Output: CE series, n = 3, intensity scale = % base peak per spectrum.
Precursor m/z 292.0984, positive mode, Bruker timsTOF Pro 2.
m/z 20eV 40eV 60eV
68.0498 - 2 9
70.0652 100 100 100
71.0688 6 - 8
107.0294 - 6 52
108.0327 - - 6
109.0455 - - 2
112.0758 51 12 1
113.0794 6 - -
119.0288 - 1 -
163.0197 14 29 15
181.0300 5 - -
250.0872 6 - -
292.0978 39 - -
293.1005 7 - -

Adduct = [M+H]+
Fragments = 163.0197 C9H4FO2+; 112.0758 C6H10NO+; 107.0294 C7H4F+; 70.0652 C4H8N+
Formula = C15H14FNO4
Smiles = CC(=O)N1CCC(OC(=O)c2cc3cc(F)ccc3o2)C1
